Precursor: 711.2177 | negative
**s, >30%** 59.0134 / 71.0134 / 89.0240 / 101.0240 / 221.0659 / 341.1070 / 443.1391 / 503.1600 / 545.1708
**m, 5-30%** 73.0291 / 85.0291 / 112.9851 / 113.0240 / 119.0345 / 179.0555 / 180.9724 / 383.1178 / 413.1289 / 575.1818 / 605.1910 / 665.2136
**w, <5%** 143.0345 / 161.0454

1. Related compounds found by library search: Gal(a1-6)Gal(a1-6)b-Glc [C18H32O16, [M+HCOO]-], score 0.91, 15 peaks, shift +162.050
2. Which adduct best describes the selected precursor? [M+HCOO]-
3. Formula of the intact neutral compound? C24H42O21
4. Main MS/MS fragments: 545.1708 C20H33O17-; 503.1600 C18H31O16-; 89.0240 C3H5O3-
5. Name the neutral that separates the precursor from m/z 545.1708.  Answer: C5H10O6
6. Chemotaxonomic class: Organooxygen compounds / Carbohydrates and carbohydrate conjugates
7. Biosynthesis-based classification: Carbohydrates / Saccharides
8. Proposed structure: OCC1OC(OCC2OC(OCC3OC(OCC4OC(O)C(O)C(O)C4O)C(O)C(O)C3O)C(O)C(O)C2O)C(O)C(O)C1O
9. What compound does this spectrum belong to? Isomaltotetraose
10. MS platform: Orbitrap ID-X
11. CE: NCE 15/20/60 merged
